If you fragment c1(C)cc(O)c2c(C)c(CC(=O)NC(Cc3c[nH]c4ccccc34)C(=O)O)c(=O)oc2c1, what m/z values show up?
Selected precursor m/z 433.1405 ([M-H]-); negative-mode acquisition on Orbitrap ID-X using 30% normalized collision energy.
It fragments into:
strong (>30%): 123.0441 149.0595 229.0487 389.1481
medium (5-30%): 116.0496 122.0237 203.0685 203.0814 239.0807 246.0753 265.0963 433.1379
